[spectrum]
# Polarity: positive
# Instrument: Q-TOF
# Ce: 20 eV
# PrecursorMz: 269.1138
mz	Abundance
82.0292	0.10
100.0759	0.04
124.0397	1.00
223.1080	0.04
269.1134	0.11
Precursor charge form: [M+H]+. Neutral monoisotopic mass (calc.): 268.1059. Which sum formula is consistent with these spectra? C12H16N2O5. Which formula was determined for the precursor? C12H17N2O5+. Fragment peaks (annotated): 223.1080 C11H15N2O3+; 124.0397 C6H6NO2+; 100.0759 C5H10NO+; 82.0292 C4H4NO+. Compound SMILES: Cc1noc(C)c1C(=O)N1CC(C)OC(C(=O)O)C1.
